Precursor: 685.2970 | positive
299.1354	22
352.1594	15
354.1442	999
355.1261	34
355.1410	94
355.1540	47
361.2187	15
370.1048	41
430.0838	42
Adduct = [2M+Na]+
Neutral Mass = 331.1532
Formula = C17H21N3O4
Instrument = Bruker timsTOF Pro 2
Collision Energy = 40 eV
Ccs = 256.4
